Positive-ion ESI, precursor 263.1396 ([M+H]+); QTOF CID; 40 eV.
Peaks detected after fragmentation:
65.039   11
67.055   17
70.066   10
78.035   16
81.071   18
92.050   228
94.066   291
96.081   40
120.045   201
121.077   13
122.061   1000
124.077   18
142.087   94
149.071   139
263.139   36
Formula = C14H18N2O3
Name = 6-methyl-1-(5-methylpyridine-3-carbonyl)piperidine-3-carboxylic acid
Smiles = Cc1cncc(C(=O)N2CC(C(=O)O)CCC2C)c1
